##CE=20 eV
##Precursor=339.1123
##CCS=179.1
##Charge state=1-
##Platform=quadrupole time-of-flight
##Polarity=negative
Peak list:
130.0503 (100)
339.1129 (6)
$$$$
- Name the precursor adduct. [M-H]-
- Composition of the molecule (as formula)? C16H21ClN2O4
- Which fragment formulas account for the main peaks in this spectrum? 130.0503 C5H8NO3-
- Which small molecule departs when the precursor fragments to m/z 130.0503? C11H12ClNO
- Which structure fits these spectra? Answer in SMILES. CC(C)C(NC(=O)N1CCOC(C(=O)O)C1)c1ccc(Cl)cc1
